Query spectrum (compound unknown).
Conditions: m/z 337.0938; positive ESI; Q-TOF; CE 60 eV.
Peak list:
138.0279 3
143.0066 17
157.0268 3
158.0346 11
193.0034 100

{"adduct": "[M+H]+", "formula": "C14H16ClF3N2O2", "name": "(2S,4S)-1-{[3-chloro-5-(trifluoromethyl)phenyl]methyl}-4-methoxypyrrolidine-2-carboxamide", "smiles": "COC1CC(C(N)=O)N(Cc2cc(Cl)cc(C(F)(F)F)c2)C1"}
